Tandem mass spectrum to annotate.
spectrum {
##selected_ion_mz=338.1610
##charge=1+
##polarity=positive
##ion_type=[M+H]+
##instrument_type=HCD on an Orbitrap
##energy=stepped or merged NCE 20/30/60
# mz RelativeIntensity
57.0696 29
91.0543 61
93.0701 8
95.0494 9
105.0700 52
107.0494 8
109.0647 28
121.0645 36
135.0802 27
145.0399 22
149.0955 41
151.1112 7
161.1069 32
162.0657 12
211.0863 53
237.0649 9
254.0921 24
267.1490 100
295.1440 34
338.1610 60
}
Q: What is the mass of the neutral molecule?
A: 337.1539
Q: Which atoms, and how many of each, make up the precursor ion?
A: C18H20N5O2+
Q: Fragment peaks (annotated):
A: 151.1112 C10H15O+; 149.0955 C10H13O+; 135.0802 C9H11O+; 107.0494 C7H7O+; 105.0700 C8H9+; 95.0494 C6H7O+; 57.0696 C4H9+
Q: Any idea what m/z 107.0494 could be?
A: C7H7O+
Q: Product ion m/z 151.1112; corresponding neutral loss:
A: C8H5N5O
Q: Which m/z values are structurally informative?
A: 57.0696 = butyl cation
Q: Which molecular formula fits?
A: C18H19N5O2
Q: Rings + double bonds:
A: 12
Q: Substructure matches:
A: amide, benzene ring
Q: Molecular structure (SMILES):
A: CC(C)(C)c1ccc(Oc2nnnn2-c2ccc(C(N)=O)cc2)cc1
